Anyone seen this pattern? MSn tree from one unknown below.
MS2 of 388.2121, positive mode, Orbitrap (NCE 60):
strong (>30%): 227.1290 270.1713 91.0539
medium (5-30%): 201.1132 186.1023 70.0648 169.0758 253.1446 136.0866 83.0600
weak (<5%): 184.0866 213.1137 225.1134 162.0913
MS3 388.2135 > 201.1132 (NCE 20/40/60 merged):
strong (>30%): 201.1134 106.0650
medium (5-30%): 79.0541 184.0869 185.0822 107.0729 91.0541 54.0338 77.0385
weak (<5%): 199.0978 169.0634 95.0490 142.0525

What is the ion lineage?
C23H26N5O+ -(C12H13NO)-> C11H13N4+
Which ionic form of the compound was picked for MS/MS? [M+H]+. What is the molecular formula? C23H25N5O. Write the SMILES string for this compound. Cc1ccc(Nc2ccc(N3CCN(C(=O)Cc4ccccc4)CC3)nn2)cc1.
